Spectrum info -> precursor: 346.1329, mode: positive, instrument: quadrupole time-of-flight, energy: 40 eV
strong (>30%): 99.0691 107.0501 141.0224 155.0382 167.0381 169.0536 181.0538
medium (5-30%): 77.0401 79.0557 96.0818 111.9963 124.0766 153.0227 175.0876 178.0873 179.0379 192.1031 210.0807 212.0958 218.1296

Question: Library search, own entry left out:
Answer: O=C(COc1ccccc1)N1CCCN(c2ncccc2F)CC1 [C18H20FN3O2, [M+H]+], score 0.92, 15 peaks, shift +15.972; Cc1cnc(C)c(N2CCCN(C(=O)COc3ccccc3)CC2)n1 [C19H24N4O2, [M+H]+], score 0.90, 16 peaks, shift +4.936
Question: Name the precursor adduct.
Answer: [M+H]+
Question: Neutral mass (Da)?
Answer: 345.1244
Question: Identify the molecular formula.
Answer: C18H20ClN3O2
Question: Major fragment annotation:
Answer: 169.0536 C8H10ClN2+, 155.0382 C7H8ClN2+, 141.0224 C6H6ClN2+
Question: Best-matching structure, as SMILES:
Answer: O=C(COc1ccccc1)N1CCCN(c2ncccc2Cl)CC1
Question: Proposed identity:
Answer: 1-[4-(3-chloropyridin-2-yl)-1,4-diazepan-1-yl]-2-phenoxyethan-1-one
